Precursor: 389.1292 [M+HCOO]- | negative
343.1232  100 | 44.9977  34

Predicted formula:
C17H20N4O2S
Major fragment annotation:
343.1232 C17H19N4O2S-
Loss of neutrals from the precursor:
CH2O2 (formic acid from the adduct) to 343.1232
Structure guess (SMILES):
C(CSC)NC(=O)c1cc(-c2ccco2)nc2c1cnn2C(C)C
Which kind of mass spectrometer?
Orbitrap ID-X
Which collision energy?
NCE 15
